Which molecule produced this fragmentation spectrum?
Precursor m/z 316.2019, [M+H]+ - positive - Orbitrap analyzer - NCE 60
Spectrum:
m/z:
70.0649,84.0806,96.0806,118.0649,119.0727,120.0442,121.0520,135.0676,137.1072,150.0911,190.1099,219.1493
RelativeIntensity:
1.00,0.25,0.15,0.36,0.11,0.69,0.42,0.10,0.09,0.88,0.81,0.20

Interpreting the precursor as [M+H]+ gives M = 316.2019 - 1.0073, i.e. 315.1946 Da.
5 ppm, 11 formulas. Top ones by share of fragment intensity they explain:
C18H25N3O2 -0.2 ppm, 100%
C9H27FN7O2P -0.5 ppm, 57%
C8H23F2N9O2 +1.1 ppm, 59%
C15H26FN3O3 -3.8 ppm, 59%
C11H22FN9O +4.7 ppm, 100%
Tie-break: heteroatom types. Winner C18H25N3O2 (-0.2 ppm, RDBE 8); runner-up C11H22FN9O needs more element kinds.
Candidate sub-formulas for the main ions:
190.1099 C11H14N2O+, loss of C7H12NO
150.0911 C9H12NO+, loss of C9H14N2O
121.0520 C7H7NO+, loss of C11H19N2O
120.0442 C7H6NO+, loss of C11H20N2O
118.0649 C8H8N+, loss of C10H18N2O2
84.0806 C5H10N+, loss of C13H16N2O2
70.0649 C4H8N+, loss of C14H18N2O2; pyrrolinium (proline/pyrrolidine immonium)
For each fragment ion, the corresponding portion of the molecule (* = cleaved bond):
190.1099 *N1CCN(c2ccccc2OC)CC1
121.0520 *N(*)c1ccccc1OC
120.0442 *N(*)c1ccccc1OC
84.0806 *CCN(*)C1CC1
Note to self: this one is COc1ccccc1N1CCN(C2CCN(C3CC3)C2=O)CC1, C18H25N3O2.
